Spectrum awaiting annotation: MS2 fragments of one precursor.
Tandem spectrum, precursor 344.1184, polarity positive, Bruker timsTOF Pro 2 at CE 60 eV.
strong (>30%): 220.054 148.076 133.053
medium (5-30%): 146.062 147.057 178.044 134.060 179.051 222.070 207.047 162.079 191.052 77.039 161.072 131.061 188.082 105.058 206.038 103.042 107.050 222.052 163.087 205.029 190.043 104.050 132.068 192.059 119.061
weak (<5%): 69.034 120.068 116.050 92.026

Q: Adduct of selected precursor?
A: [M+H]+
Q: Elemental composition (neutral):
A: C16H17N5O2S
Q: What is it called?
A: 5-cyclopropyl-3-({[5-(3-methoxyphenyl)-4-methyl-4H-1,2,4-triazol-3-yl]sulfanyl}methyl)-1,2,4-oxadiazole
Q: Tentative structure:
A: COc1cccc(-c2nnc(SCc3noc(C4CC4)n3)n2C)c1
